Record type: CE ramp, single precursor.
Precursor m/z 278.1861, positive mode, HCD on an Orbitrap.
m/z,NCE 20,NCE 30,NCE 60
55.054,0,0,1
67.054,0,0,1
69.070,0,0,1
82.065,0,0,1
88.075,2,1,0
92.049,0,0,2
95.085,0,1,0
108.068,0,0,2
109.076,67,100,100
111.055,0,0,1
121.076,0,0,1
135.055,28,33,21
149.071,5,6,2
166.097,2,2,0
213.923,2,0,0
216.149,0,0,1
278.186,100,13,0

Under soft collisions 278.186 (C15H24N3O2+) leads; under hard collisions 109.076 (C6H9N2+) leads.
- So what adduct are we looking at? [M+H]+
- Major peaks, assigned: 135.055 C7H7N2O+, 109.076 C6H9N2+
- Molecular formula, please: C15H23N3O2
- Candidate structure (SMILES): Cc1cc(NC(=O)NC2CC(C)(C)OC2(C)C)ccn1
- Name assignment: 1-(2-methylpyridin-4-yl)-3-(2,2,5,5-tetramethyloxolan-3-yl)urea
